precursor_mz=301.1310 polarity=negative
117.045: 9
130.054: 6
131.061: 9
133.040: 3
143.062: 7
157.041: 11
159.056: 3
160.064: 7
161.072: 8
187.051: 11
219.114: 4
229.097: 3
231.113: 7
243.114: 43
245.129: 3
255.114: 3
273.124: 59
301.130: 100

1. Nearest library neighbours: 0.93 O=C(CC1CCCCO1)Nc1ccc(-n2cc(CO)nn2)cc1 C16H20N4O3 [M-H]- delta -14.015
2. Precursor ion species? [M-H]-
3. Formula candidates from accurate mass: C15H18N4O3 (+1.3 ppm), C12H22ClF3N2O (+3.3 ppm), C12H22N4O3S (-9.9 ppm); 33 CHNOPSFCl formulas within 10 ppm
4. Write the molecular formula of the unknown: C15H18N4O3
5. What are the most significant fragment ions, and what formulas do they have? 159.056 C9H7N2O-, 157.041 C9H5N2O-, 143.062 C9H7N2-
6. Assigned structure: c1c(CO)nnn1-c1ccc(NC(=O)CC2CCCO2)cc1
7. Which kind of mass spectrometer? Bruker timsTOF Pro 2
8. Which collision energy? stepped 20/40/60 eV
9. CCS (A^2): 180.5
